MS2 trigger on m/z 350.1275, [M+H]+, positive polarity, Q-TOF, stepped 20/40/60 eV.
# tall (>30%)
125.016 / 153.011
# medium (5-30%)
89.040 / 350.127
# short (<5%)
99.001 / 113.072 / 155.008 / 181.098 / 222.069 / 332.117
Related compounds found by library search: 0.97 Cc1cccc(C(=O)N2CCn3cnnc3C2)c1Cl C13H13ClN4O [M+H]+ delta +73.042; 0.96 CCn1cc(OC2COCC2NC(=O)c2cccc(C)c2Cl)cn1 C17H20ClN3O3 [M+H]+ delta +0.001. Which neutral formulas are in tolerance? C18H15F4N3 (0.0 ppm), C9H22Cl2FN7O2 (+1.8 ppm), C13H13F2N9O (-2.5 ppm), C17H20ClN3O3 (+2.6 ppm); 81 CHNOPSFCl formulas within 10 ppm. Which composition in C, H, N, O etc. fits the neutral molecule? C17H20ClN3O3. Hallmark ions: 125.016 = chlorobenzyl. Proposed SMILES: CCn1cc(OC2COCC2NC(=O)c2cccc(Cl)c2C)cn1. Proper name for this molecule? 3-chloro-N-[(3S,4S)-4-[(1-ethyl-1H-pyrazol-4-yl)oxy]oxolan-3-yl]-2-methylbenzamide.
